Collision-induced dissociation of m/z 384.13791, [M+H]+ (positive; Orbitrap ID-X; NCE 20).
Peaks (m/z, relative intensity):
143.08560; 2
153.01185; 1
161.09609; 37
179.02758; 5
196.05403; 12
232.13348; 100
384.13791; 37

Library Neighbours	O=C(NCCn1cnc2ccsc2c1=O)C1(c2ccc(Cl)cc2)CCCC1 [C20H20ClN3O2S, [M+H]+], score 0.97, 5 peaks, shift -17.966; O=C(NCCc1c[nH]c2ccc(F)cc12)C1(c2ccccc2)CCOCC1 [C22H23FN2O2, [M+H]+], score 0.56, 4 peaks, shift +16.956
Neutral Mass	383.1304
Formula	C20H21N3O3S
Precursor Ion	C20H22N3O3S+
Smiles	O=C(NCCn1cnc2ccsc2c1=O)C1(c2ccccc2)CCOCC1
